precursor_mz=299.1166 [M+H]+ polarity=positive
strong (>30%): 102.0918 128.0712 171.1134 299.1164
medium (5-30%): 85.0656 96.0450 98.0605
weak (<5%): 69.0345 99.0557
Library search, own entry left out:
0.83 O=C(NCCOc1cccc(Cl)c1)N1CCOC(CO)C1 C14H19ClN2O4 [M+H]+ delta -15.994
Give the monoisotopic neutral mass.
298.1084
Which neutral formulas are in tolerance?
C14H19ClN2O3 (+3.0 ppm), C10H23N2O4PS (-7.7 ppm), C17H15FN2O2 (-8.2 ppm); 39 CHNOPSFCl formulas within 10 ppm
Formula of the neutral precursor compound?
C14H19ClN2O3
Formula, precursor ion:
C14H20ClN2O3+
What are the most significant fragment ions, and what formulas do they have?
171.1134 C8H15N2O2+; 128.0712 C6H10NO2+; 102.0918 C5H12NO+; 98.0605 C5H8NO+; 96.0450 C5H6NO+; 85.0656 C5H9O+
Elucidated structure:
COCC1CN(C(=O)NCCOc2cccc(Cl)c2)C1
MS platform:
Bruker timsTOF Pro 2
Collision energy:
20 eV
Collision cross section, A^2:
172.7
